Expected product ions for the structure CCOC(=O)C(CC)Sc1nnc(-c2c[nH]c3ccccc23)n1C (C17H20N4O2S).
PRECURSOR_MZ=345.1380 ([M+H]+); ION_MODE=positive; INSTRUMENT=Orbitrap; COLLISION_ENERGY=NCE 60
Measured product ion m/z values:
57.044  8
117.057  17
131.060  13
133.064  10
142.052  14
143.060  9
148.021  8
157.076  11
158.071  8
229.054  57
230.062  14
231.070  100
